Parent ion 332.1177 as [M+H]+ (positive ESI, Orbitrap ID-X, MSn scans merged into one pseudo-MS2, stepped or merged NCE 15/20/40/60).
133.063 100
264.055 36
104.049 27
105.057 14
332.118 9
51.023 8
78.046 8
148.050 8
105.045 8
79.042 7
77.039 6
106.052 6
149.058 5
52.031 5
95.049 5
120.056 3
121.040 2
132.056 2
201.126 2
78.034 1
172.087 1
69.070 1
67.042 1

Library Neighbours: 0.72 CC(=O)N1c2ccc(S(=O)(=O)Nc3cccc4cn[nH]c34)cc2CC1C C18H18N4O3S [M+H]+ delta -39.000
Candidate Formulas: C15H17N5O2S (+0.4 ppm), C15H14F5N3 (-1.1 ppm), C12H15F2N5O4 (+3.7 ppm), C10H17F4N5OS (+4.3 ppm); 28 CHNOPSFCl formulas within 5 ppm
Formula: C15H17N5O2S
Smiles: O=S(=O)(Nc1cccc2cn[nH]c12)c1ccnn1CC1CCC1
